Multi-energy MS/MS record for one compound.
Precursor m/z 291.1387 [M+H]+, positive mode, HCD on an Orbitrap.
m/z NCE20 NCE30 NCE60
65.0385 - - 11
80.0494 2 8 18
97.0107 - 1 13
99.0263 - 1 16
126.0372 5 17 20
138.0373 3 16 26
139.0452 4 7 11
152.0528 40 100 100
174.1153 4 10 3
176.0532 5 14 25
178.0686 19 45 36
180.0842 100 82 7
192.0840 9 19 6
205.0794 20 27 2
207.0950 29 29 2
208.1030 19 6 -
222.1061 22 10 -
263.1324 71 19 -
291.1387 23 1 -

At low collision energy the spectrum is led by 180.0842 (C10H14NS+); at high energy, 152.0528 (C8H10NS+) takes over.
FRAGMENTS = 208.1030 C11H16N2S+, 207.0950 C11H15N2S+, 205.0794 C11H13N2S+, 192.0840 C11H14NS+, 180.0842 C10H14NS+, 178.0686 C10H12NS+, 176.0532 C10H10NS+, 152.0528 C8H10NS+
FORMULA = C13H18N6S
SMILES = n1nnc(N2CCCC(c3nc4c(s3)CCC4)C2)n1C
